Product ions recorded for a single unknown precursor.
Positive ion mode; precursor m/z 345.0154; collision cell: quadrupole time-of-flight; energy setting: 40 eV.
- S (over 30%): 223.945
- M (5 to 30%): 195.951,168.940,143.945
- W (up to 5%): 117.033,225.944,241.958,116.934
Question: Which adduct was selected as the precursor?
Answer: [M+H]+
Question: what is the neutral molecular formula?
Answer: C12H11BrF2N4O
Question: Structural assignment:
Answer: O=C(c1cc2ncc(Br)cn2n1)N(CC(F)F)C1CC1
